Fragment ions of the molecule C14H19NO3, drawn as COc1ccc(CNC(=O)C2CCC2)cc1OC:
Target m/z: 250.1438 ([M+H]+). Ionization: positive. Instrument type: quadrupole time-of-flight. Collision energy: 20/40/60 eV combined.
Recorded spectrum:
TALL (30-100%): 151.0761 [C9H11O2+] | MEDIUM (5-30%): 77.0386 [C6H5+],79.0547 [C6H7+],105.0341 [C7H5O+],107.0499 [C7H7O+],108.0585 [C7H8O+],136.0518 [C8H8O2+] | SHORT (0-5%): 89.0393 [C7H5+],90.0459 [C7H6+],91.0525,135.0464 [C8H7O2+],161.0978
Ion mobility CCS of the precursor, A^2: 162.2
